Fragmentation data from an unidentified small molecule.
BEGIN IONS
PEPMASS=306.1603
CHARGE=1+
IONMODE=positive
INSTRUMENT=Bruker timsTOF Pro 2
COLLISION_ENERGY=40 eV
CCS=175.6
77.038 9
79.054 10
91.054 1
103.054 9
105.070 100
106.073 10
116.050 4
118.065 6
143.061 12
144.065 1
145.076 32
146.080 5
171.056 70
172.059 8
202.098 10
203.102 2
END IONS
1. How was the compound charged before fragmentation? [M+H]+
2. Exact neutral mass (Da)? 305.1528
3. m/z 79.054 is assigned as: C6H7+
4. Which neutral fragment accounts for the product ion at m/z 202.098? C8H8
5. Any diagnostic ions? 77.038 = phenyl
6. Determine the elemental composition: C19H19N3O
7. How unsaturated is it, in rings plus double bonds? 12
8. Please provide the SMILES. CC(c1ccccc1)N(C)C(=O)c1ccc(-n2cccn2)cc1
